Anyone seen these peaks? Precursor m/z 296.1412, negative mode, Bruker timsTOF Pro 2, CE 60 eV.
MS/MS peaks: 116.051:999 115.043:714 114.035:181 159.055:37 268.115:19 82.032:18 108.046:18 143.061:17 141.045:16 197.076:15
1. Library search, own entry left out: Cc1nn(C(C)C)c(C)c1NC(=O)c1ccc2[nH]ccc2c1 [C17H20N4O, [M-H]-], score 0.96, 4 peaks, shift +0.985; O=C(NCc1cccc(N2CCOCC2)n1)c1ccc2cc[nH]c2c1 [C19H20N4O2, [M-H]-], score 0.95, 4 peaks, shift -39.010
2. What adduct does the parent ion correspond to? [M-H]-
3. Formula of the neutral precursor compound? C17H19N3O2
4. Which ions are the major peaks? 116.051 C8H6N-; 115.043 C8H5N-; 114.035 C8H4N-
5. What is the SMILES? O=C1CCC(NC(=O)c2ccc3cc[nH]c3c2)C2(CCC2)N1
